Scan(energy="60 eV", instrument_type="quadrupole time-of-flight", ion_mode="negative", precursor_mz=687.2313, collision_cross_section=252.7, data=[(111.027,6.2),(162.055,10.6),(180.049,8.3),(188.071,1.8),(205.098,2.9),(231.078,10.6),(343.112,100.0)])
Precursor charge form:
[2M-H]-
Formula:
C18H20N2O3S
Major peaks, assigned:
343.112 C18H19N2O3S-, 231.078 C12H11N2O3-, 180.049 C9H10NOS-, 162.055 C9H8NO2-, 111.027 C6H7S-
Q: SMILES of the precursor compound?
C1CN(C(=O)c2cccc(O)c2)CCN1C(=O)c1ccc(CC)s1
Compound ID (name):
3-[4-(5-ethylthiophene-2-carbonyl)piperazine-1-carbonyl]phenol
